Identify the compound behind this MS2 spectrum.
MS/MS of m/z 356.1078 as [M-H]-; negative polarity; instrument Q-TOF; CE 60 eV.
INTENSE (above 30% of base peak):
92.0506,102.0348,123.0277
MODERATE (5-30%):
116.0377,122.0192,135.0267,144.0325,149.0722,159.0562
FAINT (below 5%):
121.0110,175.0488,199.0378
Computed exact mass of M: 357.1147. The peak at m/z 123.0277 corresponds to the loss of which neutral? C11H11N3O3. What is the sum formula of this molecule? C18H19N3O3S. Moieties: amide, benzene ring, thiophene. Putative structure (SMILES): CNC(=O)c1ccccc1NC(=O)CNC(=O)c1cc2c(s1)CCC2. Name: 2-[2-({4H,5H,6H-cyclopenta[b]thiophen-2-yl}formamido)acetamido]-N-methylbenzamide.
